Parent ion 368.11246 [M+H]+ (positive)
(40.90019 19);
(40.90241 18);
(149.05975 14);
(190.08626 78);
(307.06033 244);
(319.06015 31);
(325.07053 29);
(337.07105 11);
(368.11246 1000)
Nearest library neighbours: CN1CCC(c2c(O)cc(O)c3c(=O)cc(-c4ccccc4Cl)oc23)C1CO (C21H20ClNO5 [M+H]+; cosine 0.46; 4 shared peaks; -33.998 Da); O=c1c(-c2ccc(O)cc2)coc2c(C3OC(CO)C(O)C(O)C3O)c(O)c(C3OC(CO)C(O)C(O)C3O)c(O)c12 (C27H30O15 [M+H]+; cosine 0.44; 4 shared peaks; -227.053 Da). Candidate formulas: C16H21F4NS2 (+0.1 ppm), C20H17NO6 (-1.1 ppm), C16H19ClFN5S (+4.9 ppm); 54 CHNOPSFCl formulas within 5 ppm. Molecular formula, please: C20H17NO6. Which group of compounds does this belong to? Alkaloids and derivatives > Phthalide isoquinolines. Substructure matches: lactone, tertiary amine, benzene ring. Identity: bicuculline. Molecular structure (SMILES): CN1CCc2cc3c(cc2C1C1OC(=O)c2c1ccc1c2OCO1)OCO3. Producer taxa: Fumaria parviflora, Fumaria vaillantii, Corydalis sibirica, Corydalis decumbens and 43 more. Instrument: Orbitrap ID-X. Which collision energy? NCE 20%.
